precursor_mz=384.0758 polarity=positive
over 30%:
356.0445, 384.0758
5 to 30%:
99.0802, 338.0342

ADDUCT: [M+H]+
FORMULA: C18H19Cl2NO4
SMILES: CCOC(=O)c1cn(CC2CCOCC2)c2cc(Cl)cc(Cl)c2c1=O
NAME: ethyl 5,7-dichloro-1-[(oxan-4-yl)methyl]-4-oxo-1,4-dihydroquinoline-3-carboxylate
INSTRUMENT: Orbitrap ID-X
COLLISION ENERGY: NCE 20%
